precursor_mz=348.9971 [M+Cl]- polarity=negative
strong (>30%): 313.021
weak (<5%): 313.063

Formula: C16H11ClN2OS
Fragments: 313.021 C16H10ClN2OS-
Smiles: O=C(NN=Cc1cccc(Cl)c1)c1csc2ccccc12
Instrument: Orbitrap ID-X
Collision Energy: NCE 20
